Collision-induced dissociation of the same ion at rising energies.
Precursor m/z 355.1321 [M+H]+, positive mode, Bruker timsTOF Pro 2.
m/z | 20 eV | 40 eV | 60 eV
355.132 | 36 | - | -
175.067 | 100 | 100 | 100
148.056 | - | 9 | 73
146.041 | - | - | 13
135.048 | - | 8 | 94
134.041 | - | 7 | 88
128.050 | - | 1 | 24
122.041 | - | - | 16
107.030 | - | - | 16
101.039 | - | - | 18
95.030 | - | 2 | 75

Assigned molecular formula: C17H15FN6O2. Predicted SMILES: Cn1c(=O)c2c(ncn2Cc2ccn(-c3cccc(F)c3)n2)n(C)c1=O.
